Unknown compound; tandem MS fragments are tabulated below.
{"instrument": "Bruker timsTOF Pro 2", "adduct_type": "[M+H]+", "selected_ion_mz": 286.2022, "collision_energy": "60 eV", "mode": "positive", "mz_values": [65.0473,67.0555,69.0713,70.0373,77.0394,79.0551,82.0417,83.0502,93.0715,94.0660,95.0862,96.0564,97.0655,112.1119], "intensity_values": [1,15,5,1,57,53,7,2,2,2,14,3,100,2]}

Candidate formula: C15H27NO4. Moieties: amide; alcohol; methoxy. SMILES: COCC1(C(=O)NC2CCCCCC2O)CCOCC1. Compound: N-[(1R,2R)-2-hydroxycycloheptyl]-4-(methoxymethyl)oxane-4-carboxamide.
